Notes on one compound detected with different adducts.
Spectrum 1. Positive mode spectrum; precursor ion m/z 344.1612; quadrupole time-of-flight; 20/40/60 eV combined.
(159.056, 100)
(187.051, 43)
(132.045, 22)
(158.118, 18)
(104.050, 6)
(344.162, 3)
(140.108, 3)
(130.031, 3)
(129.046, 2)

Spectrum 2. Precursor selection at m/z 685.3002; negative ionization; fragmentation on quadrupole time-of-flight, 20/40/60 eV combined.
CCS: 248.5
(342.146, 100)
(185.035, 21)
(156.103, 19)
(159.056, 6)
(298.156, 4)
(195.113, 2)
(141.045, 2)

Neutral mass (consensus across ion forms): 343.1539 from 344.1612 as [M+H]+, 343.1537 from 685.3002 as [2M-H]-
1. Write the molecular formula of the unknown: C18H21N3O4
2. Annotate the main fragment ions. from the [2M-H]- precursor, 342.146 C18H20N3O4-, 298.156 C17H20N3O2-, 185.035 C10H5N2O2-, 159.056 C9H7N2O-, 156.103 C8H14NO2-
3. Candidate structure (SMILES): O=C(O)CCC1CCCCN1C(=O)Cn1ncc2ccccc2c1=O
